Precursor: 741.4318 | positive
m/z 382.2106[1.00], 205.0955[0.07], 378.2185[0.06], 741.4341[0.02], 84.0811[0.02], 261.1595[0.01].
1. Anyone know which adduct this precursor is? [2M+Na]+
2. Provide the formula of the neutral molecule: C20H29N3O3
3. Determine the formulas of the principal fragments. 382.2106 C20H29N3NaO3+; 205.0955 C9H14N2NaO2+
4. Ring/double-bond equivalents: 8
5. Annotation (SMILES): CNC(=O)C1CCC(NC(=O)N2CCC(c3ccc(OC)cc3)C2)CC1
6. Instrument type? Bruker timsTOF Pro 2
7. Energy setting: 20/40/60 eV combined
8. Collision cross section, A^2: 276.4
